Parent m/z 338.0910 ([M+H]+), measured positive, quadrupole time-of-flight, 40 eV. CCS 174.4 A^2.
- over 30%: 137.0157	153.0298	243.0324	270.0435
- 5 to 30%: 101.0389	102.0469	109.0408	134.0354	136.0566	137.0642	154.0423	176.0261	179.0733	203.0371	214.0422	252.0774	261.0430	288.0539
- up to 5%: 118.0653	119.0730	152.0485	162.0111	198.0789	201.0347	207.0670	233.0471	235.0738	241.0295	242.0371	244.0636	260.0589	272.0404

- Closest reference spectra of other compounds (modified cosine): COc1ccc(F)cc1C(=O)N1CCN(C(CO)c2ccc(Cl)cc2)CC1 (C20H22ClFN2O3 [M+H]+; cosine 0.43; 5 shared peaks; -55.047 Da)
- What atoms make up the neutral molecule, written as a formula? C15H16ClN3O4
- Ring/double-bond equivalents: 9
- Deduced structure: C(=O)(O)c1c(C(=O)NCC(OC)c2cccc(Cl)c2)n[nH]c1C
